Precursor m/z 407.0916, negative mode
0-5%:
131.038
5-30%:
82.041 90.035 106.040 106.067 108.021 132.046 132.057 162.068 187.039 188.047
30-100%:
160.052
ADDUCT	[M-H]-
NEUTRAL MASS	408.0989
FORMULA	C21H17ClN4O3
PRECURSOR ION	C21H16ClN4O3-
FRAGMENTS	188.047 C9H6N3O2-, 162.068 C8H8N3O-, 160.052 C8H6N3O-, 132.057 C7H6N3-, 132.046 C8H6NO-
SMILES	c1ccc(Cl)c(Oc2ccc(NC(=O)Cc3c(C)[nH]c4ccnn4c3=O)cc2)c1
INSTRUMENT	Bruker timsTOF Pro 2
COLLISION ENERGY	60 eV
CCS	204.3
